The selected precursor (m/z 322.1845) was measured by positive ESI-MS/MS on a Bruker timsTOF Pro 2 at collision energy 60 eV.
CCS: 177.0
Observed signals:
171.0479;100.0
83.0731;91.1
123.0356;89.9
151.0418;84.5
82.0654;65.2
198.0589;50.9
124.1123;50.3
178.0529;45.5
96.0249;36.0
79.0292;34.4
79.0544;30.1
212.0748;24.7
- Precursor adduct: [M+H]+
- Which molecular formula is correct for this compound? C16H21F2N5
- Candidate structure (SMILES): C(F)(F)c1nnc2ccc(N3CCCCC3CC3CCC3)nn12
